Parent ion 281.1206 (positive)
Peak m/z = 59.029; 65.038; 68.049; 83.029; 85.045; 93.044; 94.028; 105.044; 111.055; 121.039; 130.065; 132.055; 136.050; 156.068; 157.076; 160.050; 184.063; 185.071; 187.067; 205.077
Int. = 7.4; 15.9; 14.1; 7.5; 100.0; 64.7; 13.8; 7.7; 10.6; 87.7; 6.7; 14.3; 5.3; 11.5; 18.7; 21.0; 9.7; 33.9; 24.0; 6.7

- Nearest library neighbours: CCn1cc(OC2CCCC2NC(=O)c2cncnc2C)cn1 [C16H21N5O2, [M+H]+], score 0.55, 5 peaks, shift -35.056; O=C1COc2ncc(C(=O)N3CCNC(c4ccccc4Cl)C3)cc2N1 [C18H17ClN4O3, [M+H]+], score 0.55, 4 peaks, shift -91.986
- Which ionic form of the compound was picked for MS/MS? [M+H]+
- Formulas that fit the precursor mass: C13H22F2S2 (+0.8 ppm), C13H14F2N4O (-0.9 ppm), C8H20N6OS2 (-2.4 ppm), C12H18F2O5 (+3.9 ppm); 12 CHNOPSFCl formulas within 5 ppm
- Formula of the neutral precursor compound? C13H14F2N4O
- Double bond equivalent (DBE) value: 8
- Instrument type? Orbitrap ID-X
- Collision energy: 60% (normalized)
